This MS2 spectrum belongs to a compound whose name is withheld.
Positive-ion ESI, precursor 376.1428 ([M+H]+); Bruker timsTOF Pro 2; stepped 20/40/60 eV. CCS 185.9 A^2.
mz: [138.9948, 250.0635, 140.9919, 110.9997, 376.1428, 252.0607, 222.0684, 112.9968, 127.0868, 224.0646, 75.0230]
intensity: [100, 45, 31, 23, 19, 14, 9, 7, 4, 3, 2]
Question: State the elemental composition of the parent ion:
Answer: C19H23ClN3O3+
Question: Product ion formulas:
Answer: 250.0635 C13H13ClNO2+, 222.0684 C12H13ClNO+, 138.9948 C7H4ClO+, 127.0868 C6H11N2O+, 110.9997 C6H4Cl+
Question: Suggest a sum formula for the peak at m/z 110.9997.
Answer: C6H4Cl+
Question: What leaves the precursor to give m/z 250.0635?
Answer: C6H10N2O
Question: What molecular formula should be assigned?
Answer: C19H22ClN3O3
Question: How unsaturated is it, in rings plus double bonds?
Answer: 10
Question: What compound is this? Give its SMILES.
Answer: Cc1cc(CN(C)C(=O)C2CCCN(C(=O)c3ccc(Cl)cc3)C2)no1
